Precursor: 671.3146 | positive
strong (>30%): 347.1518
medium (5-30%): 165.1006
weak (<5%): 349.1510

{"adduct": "[2M+Na]+", "formula": "C15H24N4O2S", "precursor_ion": "C30H48N8NaO4S2+", "smiles": "C1CCN(C(=O)NCCc2csc(CC)n2)CC1CC(N)=O", "instrument": "Bruker timsTOF Pro 2", "collision_energy": "60 eV", "ccs": "255.1"}
